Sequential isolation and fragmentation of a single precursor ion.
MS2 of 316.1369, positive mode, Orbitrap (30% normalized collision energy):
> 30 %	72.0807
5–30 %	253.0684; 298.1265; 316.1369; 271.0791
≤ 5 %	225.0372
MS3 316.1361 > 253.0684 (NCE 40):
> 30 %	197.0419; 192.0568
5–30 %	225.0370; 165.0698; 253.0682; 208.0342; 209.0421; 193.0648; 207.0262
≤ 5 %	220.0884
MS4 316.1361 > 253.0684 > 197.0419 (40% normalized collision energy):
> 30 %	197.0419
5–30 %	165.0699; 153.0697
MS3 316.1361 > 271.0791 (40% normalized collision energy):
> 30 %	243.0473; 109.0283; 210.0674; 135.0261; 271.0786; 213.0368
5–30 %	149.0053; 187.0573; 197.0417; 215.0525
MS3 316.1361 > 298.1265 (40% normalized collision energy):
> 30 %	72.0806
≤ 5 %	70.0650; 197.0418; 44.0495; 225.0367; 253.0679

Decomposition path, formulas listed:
C18H22NO2S+ -(C2H9NO)-> C16H13OS+ -(C3H4O)-> C13H9S+
C18H22NO2S+ -(C2H7N)-> C16H15O2S+
C18H22NO2S+ -(H2O)-> C18H20NOS+
Which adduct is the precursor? [M+H]+. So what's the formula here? C18H21NO2S. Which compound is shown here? 6-[2-(dimethylamino)ethoxy]-10,11-dihydrodibenzo[b,f]thiepin-10-ol. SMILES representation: CN(C)CCOc1cccc2c1Sc1ccccc1CC2O.
